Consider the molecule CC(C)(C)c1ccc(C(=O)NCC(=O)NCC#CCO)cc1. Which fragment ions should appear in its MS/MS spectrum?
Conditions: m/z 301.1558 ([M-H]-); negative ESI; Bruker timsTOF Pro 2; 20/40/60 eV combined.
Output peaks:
abundant, above 30% of base peak: 176.1079 / 301.1560 / 216.1032 | less abundant, 5-30%: 271.1451 / 283.1448 / 273.1626 / 94.0308 / 256.1337
CCS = 181.5
